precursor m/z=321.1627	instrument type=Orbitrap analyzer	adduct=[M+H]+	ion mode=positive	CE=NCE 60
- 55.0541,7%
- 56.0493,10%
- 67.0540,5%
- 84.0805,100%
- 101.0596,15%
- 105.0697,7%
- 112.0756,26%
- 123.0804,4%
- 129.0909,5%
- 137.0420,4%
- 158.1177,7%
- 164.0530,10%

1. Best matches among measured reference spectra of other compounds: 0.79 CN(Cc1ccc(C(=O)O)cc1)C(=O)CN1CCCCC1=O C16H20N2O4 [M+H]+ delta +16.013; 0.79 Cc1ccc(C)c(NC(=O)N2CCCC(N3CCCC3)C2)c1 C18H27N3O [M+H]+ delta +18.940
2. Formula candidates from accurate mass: C17H24N2O2S (-1.3 ppm), C12H25ClN6S (+1.3 ppm), C10H21FN8OS (+3.5 ppm), C18H25O3P (+4.0 ppm); 16 CHNOPSFCl formulas within 5 ppm
3. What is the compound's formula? C17H24N2O2S
4. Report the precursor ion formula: C17H25N2O2S+
5. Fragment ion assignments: 164.0530 C9H10NS+; 158.1177 C8H16NO2+; 112.0756 C6H10NO+; 105.0697 C8H9+; 101.0596 C5H9O2+; 84.0805 C5H10N+; 56.0493 C3H6N+; 55.0541 C4H7+
6. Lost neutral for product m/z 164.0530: C8H15NO2
7. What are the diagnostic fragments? 84.0805 = tetrahydropyridinium (piperidine type)
8. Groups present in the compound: ester, aniline nitrogen, benzene ring, piperidine
9. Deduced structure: CCOC(=O)C1CCCN(C(=S)Nc2cc(C)cc(C)c2)C1
